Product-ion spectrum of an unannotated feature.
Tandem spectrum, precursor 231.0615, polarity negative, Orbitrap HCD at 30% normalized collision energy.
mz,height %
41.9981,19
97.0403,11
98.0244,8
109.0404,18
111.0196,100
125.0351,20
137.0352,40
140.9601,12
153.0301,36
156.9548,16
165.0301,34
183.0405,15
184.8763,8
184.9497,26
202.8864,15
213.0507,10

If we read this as [M-H]-, the neutral should be 231.0615 + 1.0073 = 232.0688 Da.
Against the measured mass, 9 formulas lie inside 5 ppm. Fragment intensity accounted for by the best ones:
C6H14F2N2O3S -2.3 ppm, 20%
C9H13FN2O2S +2.6 ppm, 56%
C8H12N2O6 -3.3 ppm, 71%
Unlike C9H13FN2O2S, C8H12N2O6 can explain m/z 153.0301, namely as C6H5N2O3-.
C8H12N2O6 is favoured by the fragmentation data (-3.3 ppm; RDBE 4).
Fragment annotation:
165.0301 C7H5N2O3-, loss of CH6O3
153.0301 C6H5N2O3-, loss of C2H6O3
137.0352 C6H5N2O2-, loss of C2H6O4
125.0351 C5H5N2O2-, loss of C3H6O4
111.0196 C4H3N2O2-, loss of C4H8O4
The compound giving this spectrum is kifunensine, C8H12N2O6, SMILES O=C1NC2C(O)C(O)C(O)C(CO)N2C1=O.
Can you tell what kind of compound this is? Amino acids, peptides, and analogues
